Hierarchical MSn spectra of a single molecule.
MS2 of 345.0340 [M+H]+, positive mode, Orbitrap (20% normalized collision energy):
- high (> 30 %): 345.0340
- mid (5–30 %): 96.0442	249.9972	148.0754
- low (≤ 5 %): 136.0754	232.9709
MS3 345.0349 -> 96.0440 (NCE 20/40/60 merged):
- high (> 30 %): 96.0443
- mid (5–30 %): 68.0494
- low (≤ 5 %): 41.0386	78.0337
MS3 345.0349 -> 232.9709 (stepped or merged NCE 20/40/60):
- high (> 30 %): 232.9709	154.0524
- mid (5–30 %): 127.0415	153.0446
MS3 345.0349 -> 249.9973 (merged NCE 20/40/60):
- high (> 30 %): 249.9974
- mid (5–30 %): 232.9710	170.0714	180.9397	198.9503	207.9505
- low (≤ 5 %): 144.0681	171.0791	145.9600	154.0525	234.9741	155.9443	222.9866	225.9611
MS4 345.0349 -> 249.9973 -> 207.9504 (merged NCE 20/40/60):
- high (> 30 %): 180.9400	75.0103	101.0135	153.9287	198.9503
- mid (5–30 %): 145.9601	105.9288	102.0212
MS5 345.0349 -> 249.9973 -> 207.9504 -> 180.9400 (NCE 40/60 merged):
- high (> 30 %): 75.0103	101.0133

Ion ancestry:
C15H14BrN4O+ -(C10H8BrN3)-> C5H6NO+
C15H14BrN4O+ -(C5H8N2O)-> C10H6BrN2+
C15H14BrN4O+ -(C5H5NO)-> C10H9BrN3+ -(C3H6)-> C7H3BrN3+ -(CHN)-> C6H2BrN2+
Top-ranked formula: C15H13BrN4O
Please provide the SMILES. N#Cc1cc(Br)cnc1N1CC(COc2cccnc2)C1
